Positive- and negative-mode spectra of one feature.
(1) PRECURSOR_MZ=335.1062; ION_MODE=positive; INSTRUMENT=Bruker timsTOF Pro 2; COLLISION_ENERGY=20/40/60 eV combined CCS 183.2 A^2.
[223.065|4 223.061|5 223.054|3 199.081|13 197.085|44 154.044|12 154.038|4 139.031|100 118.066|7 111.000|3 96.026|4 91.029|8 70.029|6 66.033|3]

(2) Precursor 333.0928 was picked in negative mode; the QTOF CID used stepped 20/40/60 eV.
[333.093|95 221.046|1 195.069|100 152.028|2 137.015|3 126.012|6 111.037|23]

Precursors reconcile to 334.0989 from 335.1062 as [M+H]+, 334.1001 from 333.0928 as [M-H]-.
- Determine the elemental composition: C16H16ClFN4O
- For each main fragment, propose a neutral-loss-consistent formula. from the [M-H]- precursor, 195.069 C10H12ClN2-, 137.015 C6H2FN2O-, 126.012 C6H5ClN-, 111.037 C5H4FN2-
- What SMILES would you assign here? O=C(Nc1ccncc1F)N1CCN(c2cccc(Cl)c2)CC1
